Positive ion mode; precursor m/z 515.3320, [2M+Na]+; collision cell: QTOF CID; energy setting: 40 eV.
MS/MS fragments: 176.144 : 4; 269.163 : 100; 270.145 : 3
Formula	C15H22N2O
Fragments	269.163 C15H22N2NaO+, 176.144 C12H18N+
Smiles	Cc1ccc(C)c(C2CCCN2C(=O)C(C)N)c1
